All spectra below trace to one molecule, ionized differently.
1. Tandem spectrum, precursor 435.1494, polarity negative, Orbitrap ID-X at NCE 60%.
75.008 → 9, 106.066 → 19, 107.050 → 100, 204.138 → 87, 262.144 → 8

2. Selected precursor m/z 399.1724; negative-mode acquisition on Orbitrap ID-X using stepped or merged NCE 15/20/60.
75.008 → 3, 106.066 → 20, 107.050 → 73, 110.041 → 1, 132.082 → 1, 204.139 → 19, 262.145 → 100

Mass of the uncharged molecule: 400.1800 from 435.1494 as [M+Cl]-; 400.1797 from 399.1724 as [M-H]-.
Molecular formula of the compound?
C22H25FN2O4
Label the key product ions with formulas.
from the [M-H]- precursor, 262.145 C15H20NO3-; 204.139 C13H18NO-; 107.050 C7H7O-; 106.066 C7H8N-
What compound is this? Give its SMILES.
Cc1cccc(OCC(=O)NC2CCCC(OC(=O)Nc3ccc(F)cc3)C2)c1
